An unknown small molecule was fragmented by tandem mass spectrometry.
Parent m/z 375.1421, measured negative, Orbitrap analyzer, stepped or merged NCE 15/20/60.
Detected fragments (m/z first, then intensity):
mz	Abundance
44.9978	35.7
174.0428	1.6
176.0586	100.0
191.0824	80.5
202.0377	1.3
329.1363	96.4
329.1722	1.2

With [M+HCOO]- as the ion type, we get M = 375.1421 - 44.9982 = 330.1439.
There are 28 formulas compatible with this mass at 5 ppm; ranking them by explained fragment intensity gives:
C15H18N6O3 -0.4 ppm, 100%
C8H24ClN8O2P -2.8 ppm, 100%
C13H20F2N6S +0.2 ppm, 99%
C14H22N2O7 +3.6 ppm, 99%
C8H24ClN8O2P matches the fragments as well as C15H18N6O3; still, the formula is C15H18N6O3 (-0.4 ppm, RDBE 10).
Main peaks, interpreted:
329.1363 C15H17N6O3-, loss of formic acid from the adduct (CH2O2)
191.0824 C10H11N2O2-, loss of C6H8N4O3
Putative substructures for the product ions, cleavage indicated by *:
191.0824 *Nc1cc2c(cc1OC)CCC(=O)N2
This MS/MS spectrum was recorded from COc1cc2c(cc1NC(=O)NCc1cnn(C)n1)NC(=O)CC2, which has the formula C15H18N6O3.
